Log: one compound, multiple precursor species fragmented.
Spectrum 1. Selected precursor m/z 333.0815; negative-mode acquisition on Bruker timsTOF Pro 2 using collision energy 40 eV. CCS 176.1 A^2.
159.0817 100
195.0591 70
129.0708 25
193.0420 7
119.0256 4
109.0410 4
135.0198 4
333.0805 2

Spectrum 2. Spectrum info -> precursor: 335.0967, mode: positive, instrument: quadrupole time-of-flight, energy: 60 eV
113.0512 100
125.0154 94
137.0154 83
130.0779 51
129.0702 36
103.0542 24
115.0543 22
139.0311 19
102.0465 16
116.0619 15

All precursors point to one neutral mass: 334.0888 from 333.0815 as [M-H]-, 334.0894 from 335.0967 as [M+H]+.
formula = C17H16ClFN2O2
fragments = from the [M+H]+ precursor, 137.0154 C8H6Cl+, 130.0779 C10H10+, 129.0702 C10H9+, 125.0154 C7H6Cl+, 113.0512 C5H6FN2+
smiles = O=C(Nc1ccncc1F)C1(c2ccc(Cl)cc2)CCOCC1
name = 4-(4-chlorophenyl)-N-(3-fluoropyridin-4-yl)oxane-4-carboxamide
